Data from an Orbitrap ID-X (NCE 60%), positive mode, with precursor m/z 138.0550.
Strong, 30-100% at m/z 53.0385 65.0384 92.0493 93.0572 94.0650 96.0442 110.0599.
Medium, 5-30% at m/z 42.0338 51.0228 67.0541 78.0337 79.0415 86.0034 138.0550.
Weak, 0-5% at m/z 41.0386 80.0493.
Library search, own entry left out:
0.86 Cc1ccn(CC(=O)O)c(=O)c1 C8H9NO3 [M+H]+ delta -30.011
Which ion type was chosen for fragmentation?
[M]+
Molecular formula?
C7H8NO2+
Compound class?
Pyridinecarboxylic acids and derivatives
Natural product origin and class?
Alkaloids; Nicotinic acid alkaloids
What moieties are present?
carboxylic acid, pyridine
Give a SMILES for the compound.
C[n+]1cccc(C(=O)O)c1
Can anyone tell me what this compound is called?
Trigonelline
Taxa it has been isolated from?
Coffea arabica, Schumanniophyton magnificum, Pisum sativum and 34 more
